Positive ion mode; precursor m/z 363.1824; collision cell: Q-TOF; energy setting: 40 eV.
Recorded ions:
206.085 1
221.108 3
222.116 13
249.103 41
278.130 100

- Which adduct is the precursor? [M+H]+
- Formula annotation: C21H22N4O2
- Resolved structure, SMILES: CCN1CN(C(=O)c2ccc3c(c2)ncn3-c2cc(C)ccc2C)CC1=O
